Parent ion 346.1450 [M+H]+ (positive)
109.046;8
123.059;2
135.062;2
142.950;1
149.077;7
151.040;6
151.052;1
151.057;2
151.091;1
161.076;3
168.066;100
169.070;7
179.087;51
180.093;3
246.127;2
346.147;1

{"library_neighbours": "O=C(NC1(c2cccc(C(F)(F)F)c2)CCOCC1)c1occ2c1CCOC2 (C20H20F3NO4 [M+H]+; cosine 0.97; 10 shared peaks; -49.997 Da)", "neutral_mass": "345.1376", "formula": "C19H20FNO4", "precursor_ion": "C19H21FNO4+", "fragments": "179.087 C11H12FO+; 161.076 C11H10F+; 149.077 C10H10F+; 109.046 C7H6F+", "smiles": "O=C(NC1(c2ccc(F)cc2)CCOCC1)c1occ2c1CCOC2", "name": "N-[4-(4-fluorophenyl)oxan-4-yl]-4H,6H,7H-furo[3,4-c]pyran-1-carboxamide", "instrument": "Bruker timsTOF Pro 2", "collision_energy": "20 eV", "ccs": "263.3"}
